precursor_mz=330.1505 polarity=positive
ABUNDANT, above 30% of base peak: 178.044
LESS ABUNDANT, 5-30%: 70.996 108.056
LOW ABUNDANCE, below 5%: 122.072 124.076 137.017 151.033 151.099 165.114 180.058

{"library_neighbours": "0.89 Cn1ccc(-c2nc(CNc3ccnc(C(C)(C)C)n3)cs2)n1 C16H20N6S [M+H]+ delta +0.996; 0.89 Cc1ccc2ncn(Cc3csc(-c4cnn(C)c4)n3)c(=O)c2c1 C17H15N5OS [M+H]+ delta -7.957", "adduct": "[M+H]+", "formula": "C15H19N7S", "precursor_ion": "C15H20N7S+", "smiles": "Cn1ccc(-c2nc(CN3CCC(c4ncn[nH]4)CC3)cs2)n1", "instrument": "Bruker timsTOF Pro 2", "collision_energy": "40 eV", "ccs": "178.9"}
